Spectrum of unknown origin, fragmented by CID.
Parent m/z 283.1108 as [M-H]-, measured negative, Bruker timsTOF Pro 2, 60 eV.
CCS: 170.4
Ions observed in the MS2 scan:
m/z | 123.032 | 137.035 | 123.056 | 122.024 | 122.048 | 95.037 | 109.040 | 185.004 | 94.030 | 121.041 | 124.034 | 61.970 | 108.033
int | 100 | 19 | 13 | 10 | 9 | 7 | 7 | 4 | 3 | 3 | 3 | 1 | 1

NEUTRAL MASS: 284.1195
FORMULA: C13H20N2O3S
SMILES: c1c(NS(=O)(=O)CCC2CCCC2)c[nH]c(=O)c1C
